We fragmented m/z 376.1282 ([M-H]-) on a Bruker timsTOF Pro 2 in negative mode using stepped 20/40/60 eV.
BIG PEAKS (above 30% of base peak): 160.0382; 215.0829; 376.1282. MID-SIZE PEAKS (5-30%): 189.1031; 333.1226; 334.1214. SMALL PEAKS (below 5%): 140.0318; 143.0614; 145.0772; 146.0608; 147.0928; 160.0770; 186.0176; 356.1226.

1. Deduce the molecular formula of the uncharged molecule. C19H18F3N3O2
2. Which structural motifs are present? amide, urea, benzene ring, trifluoromethyl
3. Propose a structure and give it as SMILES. CC(=O)Nc1cccc2c1CCN(C(=O)Nc1ccc(C(F)(F)F)cc1)C2
